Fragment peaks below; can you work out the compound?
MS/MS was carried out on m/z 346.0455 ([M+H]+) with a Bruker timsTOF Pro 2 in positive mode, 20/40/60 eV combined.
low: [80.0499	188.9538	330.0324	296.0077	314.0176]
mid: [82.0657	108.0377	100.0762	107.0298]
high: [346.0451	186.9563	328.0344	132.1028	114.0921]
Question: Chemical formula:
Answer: C14H17BrFNO3
Question: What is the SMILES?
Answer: C1C(OC)CN(C(=O)Cc2ccc(Br)c(F)c2)C1CO
